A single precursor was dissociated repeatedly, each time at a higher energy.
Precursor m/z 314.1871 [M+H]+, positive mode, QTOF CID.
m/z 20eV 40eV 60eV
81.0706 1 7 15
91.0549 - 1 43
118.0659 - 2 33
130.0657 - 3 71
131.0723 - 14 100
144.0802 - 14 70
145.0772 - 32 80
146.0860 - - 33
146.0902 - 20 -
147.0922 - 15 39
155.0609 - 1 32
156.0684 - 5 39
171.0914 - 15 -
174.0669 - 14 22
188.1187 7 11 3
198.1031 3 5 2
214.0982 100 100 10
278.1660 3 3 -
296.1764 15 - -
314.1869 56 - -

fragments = 296.1764 C18H22N3O+; 214.0982 C12H12N3O+; 188.1187 C11H14N3+; 174.0669 C9H8N3O+; 171.0914 C11H11N2+; 156.0684 C10H8N2+; 155.0609 C10H7N2+; 91.0549 C7H7+
formula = C18H23N3O2
smiles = Cc1ccc(-n2nc(NC(=O)C(C)(O)C3CCC3)cc2C)cc1
